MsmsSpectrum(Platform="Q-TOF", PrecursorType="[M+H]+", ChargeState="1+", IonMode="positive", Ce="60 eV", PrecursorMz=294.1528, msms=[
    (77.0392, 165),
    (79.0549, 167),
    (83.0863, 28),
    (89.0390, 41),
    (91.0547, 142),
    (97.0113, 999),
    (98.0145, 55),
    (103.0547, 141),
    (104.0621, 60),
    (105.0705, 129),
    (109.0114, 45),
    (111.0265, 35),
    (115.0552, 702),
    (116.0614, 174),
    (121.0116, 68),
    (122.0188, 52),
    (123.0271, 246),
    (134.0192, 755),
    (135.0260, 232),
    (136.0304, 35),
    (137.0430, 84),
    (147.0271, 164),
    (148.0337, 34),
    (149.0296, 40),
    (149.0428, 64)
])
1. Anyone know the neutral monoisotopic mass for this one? 293.1449
2. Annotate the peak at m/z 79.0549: C6H7+
3. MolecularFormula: C16H23NO2S
4. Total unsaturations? 6
5. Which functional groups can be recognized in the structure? amide; alcohol; pyrrolidine; thiophene
6. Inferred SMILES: CC(C)(C(=O)N1CC(CO)C(c2ccsc2)C1)C1CC1
